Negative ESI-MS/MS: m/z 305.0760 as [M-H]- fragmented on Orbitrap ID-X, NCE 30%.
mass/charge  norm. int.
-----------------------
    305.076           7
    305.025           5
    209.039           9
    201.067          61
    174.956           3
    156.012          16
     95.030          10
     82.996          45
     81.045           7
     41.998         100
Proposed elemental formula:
C15H15FN2O2S
Peak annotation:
209.039 C9H9N2O2S-, 201.067 C11H9N2O2-, 95.030 C6H4F-, 82.996 C4H3S-, 81.045 C4H5N2-, 41.998 CNO-
Anyone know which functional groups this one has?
amide, benzene ring, thiophene, aryl fluoride
Assigned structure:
O=C(NCCCNC(=O)c1ccccc1F)c1cccs1
